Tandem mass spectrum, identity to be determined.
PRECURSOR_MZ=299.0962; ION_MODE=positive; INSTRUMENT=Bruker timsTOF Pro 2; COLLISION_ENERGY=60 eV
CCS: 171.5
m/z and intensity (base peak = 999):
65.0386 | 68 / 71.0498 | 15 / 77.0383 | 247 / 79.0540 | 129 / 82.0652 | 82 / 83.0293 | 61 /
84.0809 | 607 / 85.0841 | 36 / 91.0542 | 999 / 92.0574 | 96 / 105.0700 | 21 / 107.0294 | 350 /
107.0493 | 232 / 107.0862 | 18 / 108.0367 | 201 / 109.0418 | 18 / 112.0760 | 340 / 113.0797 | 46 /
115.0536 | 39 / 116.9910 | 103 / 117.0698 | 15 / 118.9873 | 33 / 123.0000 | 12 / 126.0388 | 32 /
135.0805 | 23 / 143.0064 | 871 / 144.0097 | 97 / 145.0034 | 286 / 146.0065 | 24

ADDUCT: [M+H]+
FORMULA: C14H16ClFN2O2
SMILES: CN1C(=O)CCCC1C(=O)NCc1ccc(Cl)c(F)c1
